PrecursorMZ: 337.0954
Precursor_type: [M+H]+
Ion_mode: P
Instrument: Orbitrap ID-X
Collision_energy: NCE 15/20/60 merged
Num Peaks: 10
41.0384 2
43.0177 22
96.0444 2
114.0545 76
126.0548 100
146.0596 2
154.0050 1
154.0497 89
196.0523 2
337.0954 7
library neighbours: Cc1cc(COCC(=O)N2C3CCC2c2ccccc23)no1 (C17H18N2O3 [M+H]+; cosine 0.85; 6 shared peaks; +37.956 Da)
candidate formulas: C10H20F3N2O3PS (-0.9 ppm), C16H17ClN2O4 (+1.3 ppm), C11H22F2O5S2 (+1.3 ppm), C13H19F2N2O2PS (+2.5 ppm); 47 CHNOPSFCl formulas within 5 ppm
formula: C16H17ClN2O4
precursor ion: C16H18ClN2O4+
smiles: c1cc2c(cc1Cl)N(C(=O)COCc1cc(C)on1)CC(C)O2
